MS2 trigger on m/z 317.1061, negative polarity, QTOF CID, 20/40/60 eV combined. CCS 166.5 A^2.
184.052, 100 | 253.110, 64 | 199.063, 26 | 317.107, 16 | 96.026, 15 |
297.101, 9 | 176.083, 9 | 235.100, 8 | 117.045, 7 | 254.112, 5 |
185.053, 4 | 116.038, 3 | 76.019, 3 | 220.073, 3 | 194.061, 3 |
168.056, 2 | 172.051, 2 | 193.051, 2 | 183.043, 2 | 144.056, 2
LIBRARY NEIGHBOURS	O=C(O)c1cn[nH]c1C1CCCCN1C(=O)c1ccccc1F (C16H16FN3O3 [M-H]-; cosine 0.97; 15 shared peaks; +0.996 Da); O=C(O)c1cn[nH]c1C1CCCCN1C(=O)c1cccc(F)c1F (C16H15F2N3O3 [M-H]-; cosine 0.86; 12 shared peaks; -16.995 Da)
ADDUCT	[M-H]-
FORMULA	C15H15FN4O3
FRAGMENTS	297.101 C15H13N4O3-, 235.100 C11H12FN4O-, 199.063 C10H7N4O-, 184.052 C10H6N3O-, 176.083 C9H10N3O-, 117.045 C7H5N2-, 116.038 C7H4N2-, 96.026 C5H3FN-
SMILES	O=C(O)c1cn[nH]c1C1CCCCN1C(=O)c1ccncc1F
